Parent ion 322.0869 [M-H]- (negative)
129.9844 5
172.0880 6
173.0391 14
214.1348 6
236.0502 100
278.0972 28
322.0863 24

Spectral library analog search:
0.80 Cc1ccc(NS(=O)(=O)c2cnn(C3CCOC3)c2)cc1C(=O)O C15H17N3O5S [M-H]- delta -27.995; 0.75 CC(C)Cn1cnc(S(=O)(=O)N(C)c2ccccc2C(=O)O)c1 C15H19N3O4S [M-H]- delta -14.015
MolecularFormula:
C14H17N3O4S
Formula, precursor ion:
C14H16N3O4S-
Annotate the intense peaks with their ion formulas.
278.0972 C13H16N3O2S-, 236.0502 C10H10N3O2S-, 173.0391 C6H9N2O2S-, 129.9844 C3H2N2O2S-
Suggested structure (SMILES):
CC(C)n1cnc(S(=O)(=O)N(C)c2ccccc2C(=O)O)c1
What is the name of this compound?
2-[N-methyl-1-(propan-2-yl)-1H-imidazole-4-sulfonamido]benzoic acid
MS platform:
Bruker timsTOF Pro 2
Collision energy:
20 eV
Collision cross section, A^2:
170.5
